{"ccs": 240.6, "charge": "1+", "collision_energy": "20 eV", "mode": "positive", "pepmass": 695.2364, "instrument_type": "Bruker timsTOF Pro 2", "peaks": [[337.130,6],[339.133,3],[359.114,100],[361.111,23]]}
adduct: [2M+Na]+
formula: C17H21ClN2O3
